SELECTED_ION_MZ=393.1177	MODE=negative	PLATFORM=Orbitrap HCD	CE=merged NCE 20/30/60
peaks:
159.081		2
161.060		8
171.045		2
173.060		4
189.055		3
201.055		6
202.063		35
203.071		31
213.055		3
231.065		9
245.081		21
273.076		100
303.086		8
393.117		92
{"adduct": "[M-H]-", "formula": "C19H22O9", "name": "Aloeresin B", "smiles": "CC(=O)Cc1cc(=O)c2c(C)cc(O)c(C3OC(CO)C(O)C(O)C3O)c2o1", "main_family": "Asphodelaceae"}
